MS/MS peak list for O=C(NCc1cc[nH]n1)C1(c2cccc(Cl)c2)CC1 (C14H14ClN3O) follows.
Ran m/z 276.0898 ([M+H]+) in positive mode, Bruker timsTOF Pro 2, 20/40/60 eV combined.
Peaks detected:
ProductMz:
115.0548; 116.0625; 151.0315; 81.0451; 179.0265; 276.0903
relative abundance:
100; 97; 69; 25; 16; 14
annotation:
C9H7+; C9H8+; C9H8Cl+; C4H5N2+; C10H8ClO+; C14H15ClN3O+
Ion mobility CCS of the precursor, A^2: 166.5
